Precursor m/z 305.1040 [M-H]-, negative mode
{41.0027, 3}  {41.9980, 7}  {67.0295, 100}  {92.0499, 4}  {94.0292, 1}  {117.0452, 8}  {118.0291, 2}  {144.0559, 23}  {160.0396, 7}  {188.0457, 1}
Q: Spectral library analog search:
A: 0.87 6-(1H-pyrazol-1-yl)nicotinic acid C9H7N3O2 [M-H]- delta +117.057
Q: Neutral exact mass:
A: 306.1117
Q: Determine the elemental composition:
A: C17H14N4O2
Q: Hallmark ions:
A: 41.9980 = cyanate
Q: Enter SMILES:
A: CC(=O)c1cccc(NC(=O)c2ccc(-n3cccn3)nc2)c1
Q: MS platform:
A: Orbitrap ID-X
Q: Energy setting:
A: NCE 60%
